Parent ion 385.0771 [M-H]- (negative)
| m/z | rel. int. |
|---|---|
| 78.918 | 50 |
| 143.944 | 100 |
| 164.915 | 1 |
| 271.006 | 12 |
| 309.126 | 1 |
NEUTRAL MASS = 386.0841
FORMULA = C16H23BrN2O4
FRAGMENTS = 271.006 C10H12BrN2O2-, 143.944 C4H3BrN-, 78.918 Br-
DIAGNOSTIC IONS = 78.918 = bromide
SMILES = C1COCCC1N(CCC(=O)O)C(=O)c1cc(Br)cn1C(C)C
INSTRUMENT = Bruker timsTOF Pro 2
COLLISION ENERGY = 60 eV
CCS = 191.6
